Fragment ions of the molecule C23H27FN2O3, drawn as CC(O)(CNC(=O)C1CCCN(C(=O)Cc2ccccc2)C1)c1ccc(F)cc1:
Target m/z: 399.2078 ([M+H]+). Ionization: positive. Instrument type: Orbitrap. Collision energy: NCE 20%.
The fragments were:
mass: [84.0808, 112.0757, 202.1227, 230.1177, 263.1553, 363.1861, 381.1969]
rel_int: [3, 20, 11, 100, 7, 3, 72]
annotation: ["C5H10N+", "C6H10NO+", "C13H16NO+", "C14H16NO2+", "C15H20FN2O+", "C23H24FN2O+", "C23H26FN2O2+"]
